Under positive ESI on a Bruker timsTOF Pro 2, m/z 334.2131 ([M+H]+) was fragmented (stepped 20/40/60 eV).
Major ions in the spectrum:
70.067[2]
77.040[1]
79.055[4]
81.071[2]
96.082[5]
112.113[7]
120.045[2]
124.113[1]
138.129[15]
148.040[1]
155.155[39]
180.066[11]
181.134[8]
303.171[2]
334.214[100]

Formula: C18H27N3O3
Name: methyl 2,4-dimethyl-5-({9-methyl-9-azabicyclo[3.3.1]nonan-3-yl}carbamoyl)-1H-pyrrole-3-carboxylate
Smiles: COC(=O)c1c(C)[nH]c(C(=O)NC2CC3CCCC(C2)N3C)c1C
